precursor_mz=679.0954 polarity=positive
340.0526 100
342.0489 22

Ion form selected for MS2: [2M+H]+. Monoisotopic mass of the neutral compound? 339.0444. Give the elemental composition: C14H14ClN3O3S. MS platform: Bruker timsTOF Pro 2. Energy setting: 20 eV. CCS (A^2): 231.3.
